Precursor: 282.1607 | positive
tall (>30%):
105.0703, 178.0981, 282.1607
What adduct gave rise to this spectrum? [M+H]+
Anyone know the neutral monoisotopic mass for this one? 281.1528
Formula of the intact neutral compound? C17H19N3O
Substructure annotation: lactam, benzene ring, pyridine
Identify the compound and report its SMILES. CC(Nc1ccc(N2CCCC2=O)cn1)c1ccccc1
Which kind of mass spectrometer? Bruker timsTOF Pro 2
Energy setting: 20 eV
CCS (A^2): 169.0
